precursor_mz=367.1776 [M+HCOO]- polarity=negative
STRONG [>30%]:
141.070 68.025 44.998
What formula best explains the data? C19H22N4O
Formula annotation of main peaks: 68.025 C2H2N3-
Any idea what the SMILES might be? CC(C)C(Cn1ccnn1)NC(=O)Cc1cccc2ccccc12
Instrument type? Orbitrap ID-X
Which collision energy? NCE 60
